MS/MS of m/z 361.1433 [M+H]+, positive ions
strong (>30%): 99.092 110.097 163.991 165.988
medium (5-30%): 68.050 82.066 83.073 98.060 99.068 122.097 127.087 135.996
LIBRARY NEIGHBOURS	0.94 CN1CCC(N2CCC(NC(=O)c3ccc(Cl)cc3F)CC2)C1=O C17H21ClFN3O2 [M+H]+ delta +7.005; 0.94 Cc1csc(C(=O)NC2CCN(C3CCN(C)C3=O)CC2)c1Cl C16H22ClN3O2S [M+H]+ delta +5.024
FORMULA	C18H21ClN4O2
FRAGMENTS	163.991 C8H3ClNO+; 127.087 C6H11N2O+; 110.097 C7H12N+; 99.092 C5H11N2+; 98.060 C5H8NO+
SMILES	CN1CCC(N2CCC(NC(=O)c3cc(C#N)ccc3Cl)CC2)C1=O
INSTRUMENT	Bruker timsTOF Pro 2
COLLISION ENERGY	60 eV
CCS	188.4
